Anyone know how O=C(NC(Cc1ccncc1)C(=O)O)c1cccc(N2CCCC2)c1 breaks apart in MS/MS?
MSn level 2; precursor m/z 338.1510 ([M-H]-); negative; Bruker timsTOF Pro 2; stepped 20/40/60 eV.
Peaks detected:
# +++ (>30%)
338.152 [C19H20N3O3-] 148.041 [C8H6NO2-] 92.051 [C6H6N-]
# ++ (5-30%)
189.104 [C11H13N2O-] 104.051 [C7H6N-] 294.161 [C18H20N3O-]
# + (<5%)
78.035 [C5H4N-]
Collision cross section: 188.1
